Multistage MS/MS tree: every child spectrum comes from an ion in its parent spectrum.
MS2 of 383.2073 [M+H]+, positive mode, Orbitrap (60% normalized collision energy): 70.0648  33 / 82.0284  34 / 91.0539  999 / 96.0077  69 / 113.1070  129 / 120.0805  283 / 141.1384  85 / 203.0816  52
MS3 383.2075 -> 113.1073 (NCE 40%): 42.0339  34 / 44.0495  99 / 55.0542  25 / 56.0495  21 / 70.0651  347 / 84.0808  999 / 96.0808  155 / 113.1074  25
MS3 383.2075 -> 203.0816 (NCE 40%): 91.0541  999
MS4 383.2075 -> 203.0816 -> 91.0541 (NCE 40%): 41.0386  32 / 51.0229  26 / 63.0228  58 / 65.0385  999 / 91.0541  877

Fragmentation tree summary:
C21H27N4O3+ -(C15H14N2O3)-> C6H13N2+
C21H27N4O3+ -(C10H16N2O)-> C11H11N2O2+ -(C4H4N2O2)-> C7H7+
formula: C21H26N4O3
smiles: O=C(Cn1c(=O)ccn(Cc2ccccc2)c1=O)N1CCC(N2CCCC2)C1
